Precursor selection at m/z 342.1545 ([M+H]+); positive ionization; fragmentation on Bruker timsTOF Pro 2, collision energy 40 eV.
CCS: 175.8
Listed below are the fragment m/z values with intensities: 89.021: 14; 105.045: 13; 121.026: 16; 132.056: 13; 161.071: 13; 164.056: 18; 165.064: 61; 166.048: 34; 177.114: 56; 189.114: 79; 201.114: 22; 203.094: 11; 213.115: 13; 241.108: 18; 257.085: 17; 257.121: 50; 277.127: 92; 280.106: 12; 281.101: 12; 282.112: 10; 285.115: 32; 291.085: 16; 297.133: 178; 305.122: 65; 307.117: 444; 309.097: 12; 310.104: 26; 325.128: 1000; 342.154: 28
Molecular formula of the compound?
C15H18F3N5O
Structure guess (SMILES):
CCc1nnc(N2CC(C(N)=O)C(C(F)(F)F)C2)c(C#N)c1CC
Which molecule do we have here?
(3S,4S)-1-(4-cyano-5,6-diethylpyridazin-3-yl)-4-(trifluoromethyl)pyrrolidine-3-carboxamide
